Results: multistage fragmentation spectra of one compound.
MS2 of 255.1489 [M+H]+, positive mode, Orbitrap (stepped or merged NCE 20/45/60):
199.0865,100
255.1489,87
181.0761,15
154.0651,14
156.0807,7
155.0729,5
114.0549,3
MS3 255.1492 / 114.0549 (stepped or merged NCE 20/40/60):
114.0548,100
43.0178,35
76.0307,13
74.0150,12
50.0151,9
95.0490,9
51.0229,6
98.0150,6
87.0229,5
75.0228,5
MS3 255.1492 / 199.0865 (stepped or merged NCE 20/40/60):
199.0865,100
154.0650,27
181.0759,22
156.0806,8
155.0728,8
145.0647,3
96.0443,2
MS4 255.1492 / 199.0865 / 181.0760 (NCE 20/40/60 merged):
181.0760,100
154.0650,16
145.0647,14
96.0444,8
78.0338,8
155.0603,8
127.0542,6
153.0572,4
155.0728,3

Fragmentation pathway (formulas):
C16H19N2O+, minus C4H8 gives C12H11N2O+, minus H2O gives C12H9N2+
1. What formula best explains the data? C16H18N2O
2. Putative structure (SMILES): CC(C)(C)NC(=O)c1cccc(-c2ccncc2)c1
